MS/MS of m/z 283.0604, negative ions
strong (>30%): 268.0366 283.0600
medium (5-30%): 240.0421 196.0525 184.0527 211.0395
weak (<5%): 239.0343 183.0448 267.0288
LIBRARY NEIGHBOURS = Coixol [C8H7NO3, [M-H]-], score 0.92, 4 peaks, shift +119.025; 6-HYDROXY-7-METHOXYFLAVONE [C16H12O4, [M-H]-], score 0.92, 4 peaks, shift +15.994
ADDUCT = [M-H]-
NEUTRAL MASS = 284.0685
CANDIDATE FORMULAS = C16H12O5 (-2.8 ppm), C12H8F4N4 (-2.9 ppm), C7H14F2N6S2 (-4.5 ppm); 22 CHNOPSFCl formulas within 5 ppm
FORMULA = C16H12O5
FRAGMENTS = 268.0366 C15H8O5-, 240.0421 C14H8O4-, 239.0343 C14H7O4-
NEUTRAL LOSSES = CH3 (a methyl radical) to 268.0366
NP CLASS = Shikimates and Phenylpropanoids; Isoflavonoids
NAME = Glycitein
SMILES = c1c(OC)c(O)cc2occ(-c3ccc(O)cc3)c(=O)c12
REPORTED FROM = Pueraria montana, Glycine max, Trifolium pratense
INSTRUMENT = Orbitrap ID-X, MSn scans merged into one pseudo-MS2
COLLISION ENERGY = merged NCE 20/30/40/60
